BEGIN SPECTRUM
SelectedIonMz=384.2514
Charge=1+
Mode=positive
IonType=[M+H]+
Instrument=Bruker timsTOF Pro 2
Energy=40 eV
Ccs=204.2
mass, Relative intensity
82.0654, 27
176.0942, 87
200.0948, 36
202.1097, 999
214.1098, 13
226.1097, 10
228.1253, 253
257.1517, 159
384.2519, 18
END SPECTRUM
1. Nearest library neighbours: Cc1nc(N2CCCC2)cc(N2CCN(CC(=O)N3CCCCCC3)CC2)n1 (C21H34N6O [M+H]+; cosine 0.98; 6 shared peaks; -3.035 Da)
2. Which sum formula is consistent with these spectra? C20H29N7O
3. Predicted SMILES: Cc1ccn(-c2ccc(N3CCN(CC(=O)NC4CCCCC4)CC3)nn2)n1
